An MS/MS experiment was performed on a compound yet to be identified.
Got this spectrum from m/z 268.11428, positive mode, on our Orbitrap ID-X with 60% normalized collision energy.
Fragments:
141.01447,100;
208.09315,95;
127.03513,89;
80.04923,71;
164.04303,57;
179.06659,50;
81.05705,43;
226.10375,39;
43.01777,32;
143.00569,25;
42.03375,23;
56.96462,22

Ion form [M+H]+; neutral M computed as 268.11428 - 1.0073 = 267.1070.
12 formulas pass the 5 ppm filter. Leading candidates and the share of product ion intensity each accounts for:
C14H15F2NO2 -0.3 ppm, 93%
C8H17N3O7 +1.3 ppm, 78%
C9H21N3O2S2 -1.9 ppm, 52%
C7H15F2N7S -2.9 ppm, 35%
Result: C14H15F2NO2 explains the most MS/MS signal at -0.3 ppm, RDBE 7.
Candidate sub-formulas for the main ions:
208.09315 C12H12F2N+, loss of C2H4O2
179.06659 C11H9F2+, loss of C3H7NO2
164.04303 C10H6F2+, loss of C4H10NO2
141.01447 C7H3F2O+, loss of C7H13NO
127.03513 C7H5F2+, loss of C7H11NO2
81.05705 C5H7N+, loss of C9H9F2O2
80.04923 C5H6N+, loss of C9H10F2O2
Which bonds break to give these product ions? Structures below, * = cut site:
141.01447 *C(=O)c1ccc(F)cc1F
81.05705 *C1CCN(*)CC1
80.04923 *C1CCN(*)CC1
Compound: c1c(F)ccc(C(=O)C2CCN(C(C)=O)CC2)c1F; Formula: C14H15F2NO2
